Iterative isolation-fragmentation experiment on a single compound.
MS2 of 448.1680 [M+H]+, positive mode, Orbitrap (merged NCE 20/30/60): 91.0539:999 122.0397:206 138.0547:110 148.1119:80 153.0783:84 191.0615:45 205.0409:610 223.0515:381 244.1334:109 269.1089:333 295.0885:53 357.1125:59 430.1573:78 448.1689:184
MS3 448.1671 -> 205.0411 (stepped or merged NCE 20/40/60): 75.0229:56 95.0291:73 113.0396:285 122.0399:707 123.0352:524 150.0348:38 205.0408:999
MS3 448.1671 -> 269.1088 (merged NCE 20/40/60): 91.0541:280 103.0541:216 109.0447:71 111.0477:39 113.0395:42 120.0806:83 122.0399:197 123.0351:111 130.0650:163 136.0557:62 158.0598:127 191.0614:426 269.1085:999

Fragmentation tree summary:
C25H23FN3O4+ -(C15H17NO2)-> C10H6FN2O2+
C25H23FN3O4+ -(C9H9NO3)-> C16H14FN2O+
Q: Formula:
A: C25H22FN3O4
Q: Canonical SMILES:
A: c1cc(OC)cc(NC(=O)c2nn(-c3ccc(F)cc3)cc2OCc2ccccc2)c1OC
